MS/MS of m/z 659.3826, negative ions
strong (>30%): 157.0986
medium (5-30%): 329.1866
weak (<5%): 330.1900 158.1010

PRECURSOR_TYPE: [2M-H]-
Molecular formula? C19H26N2O3
Molecular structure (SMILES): CC1(NCC(=O)O)CCN(C(=O)Cc2ccc3c(c2)CCCC3)C1
MS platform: Bruker timsTOF Pro 2
Energy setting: 60 eV
CCS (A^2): 253.5
